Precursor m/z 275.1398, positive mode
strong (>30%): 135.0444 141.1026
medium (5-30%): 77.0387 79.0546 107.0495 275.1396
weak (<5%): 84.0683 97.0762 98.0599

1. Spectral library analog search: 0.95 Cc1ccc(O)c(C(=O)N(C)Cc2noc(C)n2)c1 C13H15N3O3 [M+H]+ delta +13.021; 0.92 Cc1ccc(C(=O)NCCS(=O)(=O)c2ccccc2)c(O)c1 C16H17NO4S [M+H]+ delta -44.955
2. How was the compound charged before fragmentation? [M+H]+
3. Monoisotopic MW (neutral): 274.1317
4. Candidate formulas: C7H20ClFN6O2 (+1.8 ppm), C15H18N2O3 (+2.8 ppm), C11H22F3O2P (+5.7 ppm); 19 CHNOPSFCl formulas within 10 ppm
5. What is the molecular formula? C15H18N2O3
6. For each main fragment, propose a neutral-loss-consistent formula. 141.1026 C7H13N2O+, 135.0444 C8H7O2+, 77.0387 C6H5+
7. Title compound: 2-(2-hydroxy-5-methylbenzoyl)-octahydropyrrolo[1,2-a]pyrazin-6-one
8. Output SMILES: Cc1ccc(O)c(C(=O)N2CCN3C(=O)CCC3C2)c1
9. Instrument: Bruker timsTOF Pro 2
10. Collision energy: 20/40/60 eV combined
11. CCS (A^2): 165.6
